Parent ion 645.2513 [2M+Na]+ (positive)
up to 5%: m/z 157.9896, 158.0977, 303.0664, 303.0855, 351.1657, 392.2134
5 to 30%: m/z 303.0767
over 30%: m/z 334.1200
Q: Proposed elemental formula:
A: C14H21N3O3S
Q: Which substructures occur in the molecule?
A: amide; primary amine; sulfonamide; benzene ring; pyrrolidine
Q: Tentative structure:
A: N1(C(=O)CS(=O)(=O)NC)CC(CN)C(c2ccccc2)C1
Q: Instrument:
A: Bruker timsTOF Pro 2
Q: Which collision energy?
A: 40 eV
Q: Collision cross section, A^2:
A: 255.2
